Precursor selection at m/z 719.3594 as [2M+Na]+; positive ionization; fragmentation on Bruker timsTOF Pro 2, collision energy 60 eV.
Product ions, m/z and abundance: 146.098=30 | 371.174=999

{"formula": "C19H25FN2O3", "groups": "amide, lactam, benzene ring, piperidine, aryl fluoride", "smiles": "CC1CC(=O)NC(C(=O)N2CCC(OCc3ccc(F)cc3)CC2)C1"}
